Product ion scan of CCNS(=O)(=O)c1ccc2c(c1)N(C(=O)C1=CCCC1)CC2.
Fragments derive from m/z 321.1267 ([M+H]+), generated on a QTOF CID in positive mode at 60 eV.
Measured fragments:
DOMINANT [above 30% of base peak]: m/z 95.050 [C6H7O+]
INTERMEDIATE [5-30%]: m/z 65.039 [C5H5+] 67.055 [C5H7+] 118.066 [C8H8N+] 128.063 129.070
MINOR [below 5%]: m/z 142.078 184.076 [C12H10NO+]
